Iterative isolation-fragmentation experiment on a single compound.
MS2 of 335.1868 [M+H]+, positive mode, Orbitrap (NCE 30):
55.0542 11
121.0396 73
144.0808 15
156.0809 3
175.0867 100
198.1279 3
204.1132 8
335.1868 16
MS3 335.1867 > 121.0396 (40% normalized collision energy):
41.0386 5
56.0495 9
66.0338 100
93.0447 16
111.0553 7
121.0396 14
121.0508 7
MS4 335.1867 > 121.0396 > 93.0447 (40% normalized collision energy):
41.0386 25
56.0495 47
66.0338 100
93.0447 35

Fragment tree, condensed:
C20H23N4O+ -(C14H18N2)-> C6H5N2O+ -(CO)-> C5H5N2+
formula: C20H22N4O
smiles: O=C(NCCc1c[nH]c2ccccc12)c1ccc(NCC2CC2)nc1
